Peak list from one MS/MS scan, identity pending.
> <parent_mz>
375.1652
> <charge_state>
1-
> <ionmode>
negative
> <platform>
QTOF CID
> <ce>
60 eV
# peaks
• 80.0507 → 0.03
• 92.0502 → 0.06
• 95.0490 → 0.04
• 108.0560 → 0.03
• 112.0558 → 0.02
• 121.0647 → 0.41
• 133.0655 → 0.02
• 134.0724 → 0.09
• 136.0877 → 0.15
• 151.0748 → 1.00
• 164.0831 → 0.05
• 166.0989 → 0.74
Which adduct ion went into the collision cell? [M-H]-. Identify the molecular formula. C16H23F3N4O3. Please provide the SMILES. C1(c2cc(NC(=O)NC(CC3CCCO3)C(F)(F)F)n(C)n2)CCCO1.
